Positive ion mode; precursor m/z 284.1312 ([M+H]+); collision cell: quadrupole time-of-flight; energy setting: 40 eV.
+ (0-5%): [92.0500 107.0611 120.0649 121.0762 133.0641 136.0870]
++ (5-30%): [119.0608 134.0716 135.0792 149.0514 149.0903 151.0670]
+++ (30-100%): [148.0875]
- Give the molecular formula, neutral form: C15H14FN5
- Please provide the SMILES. Fc1cccc2[nH]c(CN3CCc4cncnc4C3)nc12
